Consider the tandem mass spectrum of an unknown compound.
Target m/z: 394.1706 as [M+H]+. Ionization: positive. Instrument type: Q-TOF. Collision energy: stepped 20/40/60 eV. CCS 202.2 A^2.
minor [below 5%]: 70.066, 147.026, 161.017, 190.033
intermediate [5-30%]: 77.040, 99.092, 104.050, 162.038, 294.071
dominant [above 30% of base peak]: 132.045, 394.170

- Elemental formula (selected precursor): C21H24N5OS+
- Note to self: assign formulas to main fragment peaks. 294.071 C16H12N3OS+; 132.045 C8H6NO+; 104.050 C7H6N+; 99.092 C5H11N2+; 77.040 C6H5+
- Annotation, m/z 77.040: C6H5+
- So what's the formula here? C21H23N5OS
- Double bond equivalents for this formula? 13
- Groups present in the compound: amide, tertiary amine, benzene ring, pyridine, piperazine, thiazole
- SMILES: CN1CCN(Cc2cccc(NC(=O)c3cnc(-c4ccncc4)s3)c2)CC1
